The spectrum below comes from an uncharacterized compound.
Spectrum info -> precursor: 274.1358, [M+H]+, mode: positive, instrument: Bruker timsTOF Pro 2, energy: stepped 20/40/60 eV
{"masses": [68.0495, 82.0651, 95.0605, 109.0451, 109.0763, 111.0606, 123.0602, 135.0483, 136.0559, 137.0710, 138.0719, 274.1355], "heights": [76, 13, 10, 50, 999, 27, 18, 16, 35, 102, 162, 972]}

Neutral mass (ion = [M+H]+): 274.1358 - 1.0073 = 273.1285 Da.
Accurate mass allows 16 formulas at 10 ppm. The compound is C15H16FN3O (+2.9 ppm, 9 rings plus double bonds).
Fragment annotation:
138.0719 C8H9FN+, loss of C7H8N2O
137.0710 C7H9N2O+, loss of C8H8FN
136.0559 C8H7FN+, loss of C7H10N2O
109.0763 C6H9N2+, loss of C9H8FNO
109.0451 C7H6F+, loss of C8H11N3O; fluorobenzyl
68.0495 C4H6N+, loss of C11H11FN2O
The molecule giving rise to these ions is Cc1n[nH]c(C)c1CC(=O)N1Cc2cccc(F)c2C1 (C15H16FN3O).
